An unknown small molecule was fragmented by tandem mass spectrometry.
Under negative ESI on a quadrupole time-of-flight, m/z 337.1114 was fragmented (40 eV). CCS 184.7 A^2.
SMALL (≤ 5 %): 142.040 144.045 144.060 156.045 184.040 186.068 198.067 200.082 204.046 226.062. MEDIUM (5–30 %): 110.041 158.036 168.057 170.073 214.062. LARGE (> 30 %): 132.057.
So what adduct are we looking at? [M-H]-. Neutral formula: C18H15FN4O2. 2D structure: c1(NC(=O)C2CC(=O)N(c3ccccc3F)C2)nc2ccccc2[nH]1.
